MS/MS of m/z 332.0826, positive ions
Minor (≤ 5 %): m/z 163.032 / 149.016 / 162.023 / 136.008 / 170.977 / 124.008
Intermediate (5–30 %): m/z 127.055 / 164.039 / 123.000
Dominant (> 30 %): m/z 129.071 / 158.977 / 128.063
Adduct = [M+H]+
Formula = C15H19Cl2NO3
Precursor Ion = C15H20Cl2NO3+
Smiles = CC(C)(O)C(O)C(=O)NCC1CC1c1ccc(Cl)cc1Cl
Instrument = Bruker timsTOF Pro 2
Collision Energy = 60 eV
Ccs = 176.8
